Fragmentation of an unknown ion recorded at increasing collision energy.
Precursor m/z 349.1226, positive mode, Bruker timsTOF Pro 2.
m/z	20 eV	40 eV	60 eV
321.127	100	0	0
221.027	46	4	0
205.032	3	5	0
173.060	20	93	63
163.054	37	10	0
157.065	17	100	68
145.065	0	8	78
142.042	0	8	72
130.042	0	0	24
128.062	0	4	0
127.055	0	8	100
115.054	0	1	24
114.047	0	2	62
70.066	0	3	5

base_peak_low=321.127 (C16H21N2O3S+); base_peak_high=127.055 (C10H7+)
Adduct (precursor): [M+H]+
What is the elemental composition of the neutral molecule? C17H20N2O4S
Proposed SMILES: CCC1C(=O)NCCN1S(=O)(=O)c1ccc(OC)c2ccccc12
